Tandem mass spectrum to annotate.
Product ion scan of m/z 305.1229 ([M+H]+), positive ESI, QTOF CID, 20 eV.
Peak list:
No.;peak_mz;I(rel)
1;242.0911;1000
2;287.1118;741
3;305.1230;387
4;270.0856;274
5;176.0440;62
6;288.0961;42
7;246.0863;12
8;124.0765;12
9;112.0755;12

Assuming [M+H]+, subtracting the adduct gives 305.1229 - 1.0073 = 304.1156 Da for the neutral.
Elemental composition C12H15F3N4O2 (+3.0 ppm, RDBE 6), picked from 41 formulas within 10 ppm.
Fragment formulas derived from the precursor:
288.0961 C12H13F3N3O2+, loss of ammonia (H3N)
287.1118 C12H14F3N4O+, loss of water (H2O)
270.0856 C12H11F3N3O+, loss of H5NO
242.0911 C11H11F3N3+, loss of CH5NO2
176.0440 C6H5F3N3+, loss of C6H11NO2
Bond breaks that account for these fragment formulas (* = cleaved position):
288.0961 *C(=O)CC1(O)CCCN(c2nccc(C(F)(F)F)n2)C1
287.1118 *C1(CC(N)=O)CCCN(c2nccc(C(F)(F)F)n2)C1
270.0856 *C(=O)CC1(*)CCCN(c2nccc(C(F)(F)F)n2)C1
242.0911 *CC1(*)CCCN(c2nccc(C(F)(F)F)n2)C1
Match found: C12H15F3N4O2 / NC(=O)CC1(O)CCCN(c2nccc(C(F)(F)F)n2)C1
